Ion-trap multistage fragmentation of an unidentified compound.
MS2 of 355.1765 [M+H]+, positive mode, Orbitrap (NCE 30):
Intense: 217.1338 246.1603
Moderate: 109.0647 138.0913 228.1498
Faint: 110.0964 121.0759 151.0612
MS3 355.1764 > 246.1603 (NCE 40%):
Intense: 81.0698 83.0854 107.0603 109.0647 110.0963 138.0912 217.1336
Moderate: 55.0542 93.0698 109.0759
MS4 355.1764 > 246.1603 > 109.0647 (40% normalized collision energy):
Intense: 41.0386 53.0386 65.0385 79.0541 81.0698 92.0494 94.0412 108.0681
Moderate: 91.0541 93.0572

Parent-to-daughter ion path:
C19H23N4O3+ -(C5H3NO2)-> C14H20N3O+ -(C7H11N3)-> C7H9O+
Q: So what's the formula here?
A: C19H22N4O3
Q: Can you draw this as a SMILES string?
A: Cc1oncc1C(=O)Nc1ccc(NC(=O)C2CC23CCNCC3)cc1
